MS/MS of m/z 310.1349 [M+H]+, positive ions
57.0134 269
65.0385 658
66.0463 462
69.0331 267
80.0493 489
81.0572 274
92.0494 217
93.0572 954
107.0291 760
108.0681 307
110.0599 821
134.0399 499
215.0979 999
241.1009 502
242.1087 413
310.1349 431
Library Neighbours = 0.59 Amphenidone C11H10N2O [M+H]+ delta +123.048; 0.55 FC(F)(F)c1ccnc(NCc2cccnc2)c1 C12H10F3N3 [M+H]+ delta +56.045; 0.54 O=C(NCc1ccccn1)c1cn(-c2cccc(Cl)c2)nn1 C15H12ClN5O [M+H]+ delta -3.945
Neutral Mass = 309.1277
Formula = C18H16FN3O
Smiles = c1cc(F)ccc1-c1nc2cc(C)ccn2c1NC(=O)C1CC1
Name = N-[2-(4-fluorophenyl)-7-methylimidazo[1,2-a]pyridin-3-yl]cyclopropanecarboxamide
Instrument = Orbitrap ID-X, MSn scans merged into one pseudo-MS2
Collision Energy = stepped or merged NCE 20/40/45/60
